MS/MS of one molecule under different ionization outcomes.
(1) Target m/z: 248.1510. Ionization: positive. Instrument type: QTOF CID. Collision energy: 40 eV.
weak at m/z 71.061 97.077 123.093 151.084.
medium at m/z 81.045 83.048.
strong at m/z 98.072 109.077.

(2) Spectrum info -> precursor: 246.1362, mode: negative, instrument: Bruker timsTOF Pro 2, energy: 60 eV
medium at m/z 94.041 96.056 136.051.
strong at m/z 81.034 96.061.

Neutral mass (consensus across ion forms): 247.1437 from 248.1510 as [M+H]+, 247.1435 from 246.1362 as [M-H]-
FORMULA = C12H17N5O
FRAGMENTS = from the [M-H]- precursor, 136.051 C6H6N3O-, 96.056 C4H6N3-, 94.041 C4H4N3-
SMILES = Cc1c(CCC(=O)Nc2ccnn2C)cnn1C
